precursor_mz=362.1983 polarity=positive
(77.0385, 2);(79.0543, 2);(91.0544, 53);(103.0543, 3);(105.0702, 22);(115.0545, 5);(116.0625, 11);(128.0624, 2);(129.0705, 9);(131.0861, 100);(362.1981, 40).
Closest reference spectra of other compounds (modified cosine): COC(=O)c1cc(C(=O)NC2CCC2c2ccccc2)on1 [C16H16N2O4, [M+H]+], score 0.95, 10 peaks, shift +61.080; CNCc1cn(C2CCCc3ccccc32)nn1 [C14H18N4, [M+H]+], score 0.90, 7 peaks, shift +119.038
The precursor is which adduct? [M+H]+
Neutral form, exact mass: 361.1903
Which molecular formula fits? C21H23N5O
Note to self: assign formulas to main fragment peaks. 131.0861 C10H11+, 105.0702 C8H9+, 91.0544 C7H7+
Structure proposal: Cc1ccc(Cc2nnn(CC(=O)NC(c3ccccc3)C3CC3)n2)cc1
Compound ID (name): N-[cyclopropyl(phenyl)methyl]-2-{5-[(4-methylphenyl)methyl]-2H-1,2,3,4-tetrazol-2-yl}acetamide
MS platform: Bruker timsTOF Pro 2
Collision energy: stepped 20/40/60 eV
CCS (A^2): 194.7
